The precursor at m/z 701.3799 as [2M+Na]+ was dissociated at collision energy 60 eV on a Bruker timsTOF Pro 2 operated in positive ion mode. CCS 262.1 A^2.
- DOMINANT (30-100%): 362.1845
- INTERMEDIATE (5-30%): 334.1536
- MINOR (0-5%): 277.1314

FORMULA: C20H25N3O2
FRAGMENTS: 362.1845 C20H25N3NaO2+, 334.1536 C18H21N3NaO2+
NAME: rac-3-phenyl-1-[(1R,5R)-1-[5-(propan-2-yl)-1,3,4-oxadiazol-2-yl]-2-azabicyclo[3.2.0]heptan-2-yl]propan-1-one
SMILES: CC(C)c1nnc(C23CCC2CCN3C(=O)CCc2ccccc2)o1
